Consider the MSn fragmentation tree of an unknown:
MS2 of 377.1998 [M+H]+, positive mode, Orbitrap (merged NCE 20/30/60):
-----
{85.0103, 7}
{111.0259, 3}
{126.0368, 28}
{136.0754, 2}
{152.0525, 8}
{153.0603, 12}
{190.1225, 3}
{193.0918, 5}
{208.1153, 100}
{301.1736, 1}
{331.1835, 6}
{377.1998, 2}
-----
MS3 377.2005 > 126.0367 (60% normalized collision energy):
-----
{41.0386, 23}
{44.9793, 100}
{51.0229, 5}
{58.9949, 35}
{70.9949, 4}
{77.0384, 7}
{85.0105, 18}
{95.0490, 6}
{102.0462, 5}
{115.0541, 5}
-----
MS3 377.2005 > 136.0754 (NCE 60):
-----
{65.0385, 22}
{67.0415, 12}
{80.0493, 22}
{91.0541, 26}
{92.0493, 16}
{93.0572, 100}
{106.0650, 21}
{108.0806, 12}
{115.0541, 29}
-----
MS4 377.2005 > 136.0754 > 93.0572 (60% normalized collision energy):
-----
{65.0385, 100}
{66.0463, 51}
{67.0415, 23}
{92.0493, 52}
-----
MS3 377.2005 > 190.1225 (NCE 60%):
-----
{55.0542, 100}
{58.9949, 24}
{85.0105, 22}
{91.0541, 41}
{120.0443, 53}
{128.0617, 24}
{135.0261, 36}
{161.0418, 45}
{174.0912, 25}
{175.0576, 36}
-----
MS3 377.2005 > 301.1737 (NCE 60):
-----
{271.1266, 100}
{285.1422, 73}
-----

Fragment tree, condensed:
C19H29N4O2S+ -(C13H21N3O2)-> C6H8NS+
- What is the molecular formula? C19H28N4O2S
- Which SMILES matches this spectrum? C1(O)(c2cn(Cc3nc4c(s3)C(C)(C)CC(C)(C)C4)nn2)CCOCC1
